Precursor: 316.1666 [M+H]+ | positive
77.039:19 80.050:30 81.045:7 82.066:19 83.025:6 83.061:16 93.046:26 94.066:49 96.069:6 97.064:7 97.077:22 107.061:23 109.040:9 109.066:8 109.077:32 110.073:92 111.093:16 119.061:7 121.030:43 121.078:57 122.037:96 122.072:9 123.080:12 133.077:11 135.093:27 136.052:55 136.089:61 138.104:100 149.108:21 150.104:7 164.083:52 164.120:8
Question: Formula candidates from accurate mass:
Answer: C8H23FN7O3P (+2.9 ppm), C17H21N3O3 (+3.3 ppm), C11H23F2N3O5 (-4.0 ppm), C14H25N3O3S (-7.4 ppm); 33 CHNOPSFCl formulas within 10 ppm
Question: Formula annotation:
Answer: C17H21N3O3
Question: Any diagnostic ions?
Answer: 77.039 = phenyl
Question: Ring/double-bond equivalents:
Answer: 9
Question: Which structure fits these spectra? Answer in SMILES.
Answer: COc1ccccc1OCCC(=O)Nc1c2c(nn1C)CCC2
Question: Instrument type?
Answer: Bruker timsTOF Pro 2
Question: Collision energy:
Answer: 60 eV
Question: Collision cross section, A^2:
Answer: 174.7
